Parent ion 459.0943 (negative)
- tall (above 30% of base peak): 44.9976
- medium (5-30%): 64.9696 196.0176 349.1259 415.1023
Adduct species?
[M+HCOO]-
Assigned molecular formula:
C20H16F2N4O2S
Structural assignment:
Cc1nnc2ccc(S(=O)(=O)N(Cc3ccccc3)c3cc(F)cc(F)c3)cn12
Which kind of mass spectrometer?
Orbitrap ID-X
CE:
15% (normalized)
